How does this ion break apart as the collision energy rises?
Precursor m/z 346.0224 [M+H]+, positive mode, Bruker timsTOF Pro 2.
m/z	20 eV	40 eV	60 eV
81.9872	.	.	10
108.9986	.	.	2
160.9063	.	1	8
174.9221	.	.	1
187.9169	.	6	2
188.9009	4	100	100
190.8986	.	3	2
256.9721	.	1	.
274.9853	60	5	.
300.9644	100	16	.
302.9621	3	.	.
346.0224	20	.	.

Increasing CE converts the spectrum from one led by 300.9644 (C10H10BrN2O2S+) to one led by 188.9009 (C5H2BrOS+).
{"formula": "C12H16BrN3O2S", "smiles": "CCNC(=O)N1CCC(NC(=O)c2cscc2Br)C1"}
